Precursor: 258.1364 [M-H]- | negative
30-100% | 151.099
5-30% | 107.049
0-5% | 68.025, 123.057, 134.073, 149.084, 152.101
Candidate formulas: C13H17N5O (+1.4 ppm), C11H22N3O2P (-5.0 ppm), C12H21NO5 (+6.6 ppm); 8 CHNOPSFCl formulas within 10 ppm. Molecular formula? C13H17N5O. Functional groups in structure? amide, piperidine. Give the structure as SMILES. Cc1cc[nH]c1C(=O)N1CCCCC1c1nc[nH]n1. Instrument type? Bruker timsTOF Pro 2. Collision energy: 40 eV. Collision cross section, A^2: 160.2.
